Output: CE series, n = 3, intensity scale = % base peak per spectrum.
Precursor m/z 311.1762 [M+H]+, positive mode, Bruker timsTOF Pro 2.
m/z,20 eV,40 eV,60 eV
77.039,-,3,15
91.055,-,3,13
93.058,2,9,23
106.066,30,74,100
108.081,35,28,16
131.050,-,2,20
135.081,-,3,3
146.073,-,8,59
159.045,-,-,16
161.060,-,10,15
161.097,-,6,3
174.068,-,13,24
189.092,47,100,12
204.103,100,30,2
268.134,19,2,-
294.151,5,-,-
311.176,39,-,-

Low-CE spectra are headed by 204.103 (C12H14NO2+); high-CE spectra are headed by 106.066 (C7H8N+).
1. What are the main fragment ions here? 204.103 C12H14NO2+, 189.092 C12H13O2+, 174.068 C11H10O2+, 161.060 C10H9O2+, 159.045 C10H7O2+, 146.073 C10H10O+, 131.050 C9H7O+, 108.081 C7H10N+
2. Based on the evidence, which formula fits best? C19H22N2O2
3. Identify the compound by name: [1-(5-methoxy-3-methyl-1-benzofuran-2-yl)ethyl][(2-methylpyridin-3-yl)methyl]amine
4. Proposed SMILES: COc1ccc2oc(C(C)NCc3cccnc3C)c(C)c2c1
